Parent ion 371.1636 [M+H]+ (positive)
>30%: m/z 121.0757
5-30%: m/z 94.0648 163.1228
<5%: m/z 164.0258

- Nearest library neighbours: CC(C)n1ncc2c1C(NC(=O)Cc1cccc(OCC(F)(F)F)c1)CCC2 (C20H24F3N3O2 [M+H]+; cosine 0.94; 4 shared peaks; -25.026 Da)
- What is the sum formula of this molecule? C20H23ClN4O
- Which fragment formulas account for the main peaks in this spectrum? 163.1228 C10H15N2+, 121.0757 C7H9N2+, 94.0648 C6H8N+
- What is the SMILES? CC(C)n1cc2c(n1)C(NC(=O)Cc1c[nH]c3cccc(Cl)c13)CCC2
- Which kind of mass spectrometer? Orbitrap ID-X
- Which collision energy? NCE 60
